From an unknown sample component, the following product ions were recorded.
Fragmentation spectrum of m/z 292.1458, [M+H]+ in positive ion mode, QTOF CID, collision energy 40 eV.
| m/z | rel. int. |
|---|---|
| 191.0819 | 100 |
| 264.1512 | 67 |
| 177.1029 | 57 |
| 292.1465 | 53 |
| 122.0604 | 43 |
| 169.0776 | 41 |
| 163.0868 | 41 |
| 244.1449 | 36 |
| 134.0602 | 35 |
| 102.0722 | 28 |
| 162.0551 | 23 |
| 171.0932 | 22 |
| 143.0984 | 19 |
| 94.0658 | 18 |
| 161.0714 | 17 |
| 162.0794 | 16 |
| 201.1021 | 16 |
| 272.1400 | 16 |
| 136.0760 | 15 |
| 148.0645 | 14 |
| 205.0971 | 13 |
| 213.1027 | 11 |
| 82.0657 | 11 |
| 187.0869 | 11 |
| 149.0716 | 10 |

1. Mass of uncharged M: 291.1383
2. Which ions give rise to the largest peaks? 264.1512 C14H19FN3O+; 244.1449 C14H18N3O+; 191.0819 C10H11N2O2+; 163.0868 C9H11N2O+; 122.0604 C7H8NO+
3. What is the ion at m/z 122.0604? C7H8NO+
4. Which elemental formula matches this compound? C15H18FN3O2
5. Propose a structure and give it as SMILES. n1c(C)ccc2oc(C(=O)N3CC(F)CC3CNC)cc12
